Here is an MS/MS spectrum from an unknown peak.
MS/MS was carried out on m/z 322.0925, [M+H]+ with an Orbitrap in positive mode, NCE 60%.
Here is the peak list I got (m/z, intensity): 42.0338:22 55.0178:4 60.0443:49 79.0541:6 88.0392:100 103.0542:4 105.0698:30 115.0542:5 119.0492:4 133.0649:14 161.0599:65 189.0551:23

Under [M+H]+, neutral M equals 322.0925 - 1.0073 = 321.0852 Da.
Of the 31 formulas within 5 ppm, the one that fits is C15H15NO7 (+1.2 ppm, RDBE 9).
What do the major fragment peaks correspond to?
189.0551 C11H9O3+, loss of C4H7NO4
161.0599 C10H9O2+, loss of C5H7NO5
88.0392 C3H6NO2+, loss of C12H10O5
60.0443 C2H6NO+, loss of C13H10O6
42.0338 C2H4N+, loss of C13H12O7
Product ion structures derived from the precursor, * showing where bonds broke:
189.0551 *Cc1c(O)ccc2c(C)cc(=O)oc12
161.0599 *c1ccc2c(C)cc(=O)oc2c1*
Class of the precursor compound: Hydroxycoumarins
Pretty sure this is Calcein Blue, C15H15NO7, SMILES Cc1cc(=O)oc2c(CN(CC(=O)O)CC(=O)O)c(O)ccc12.
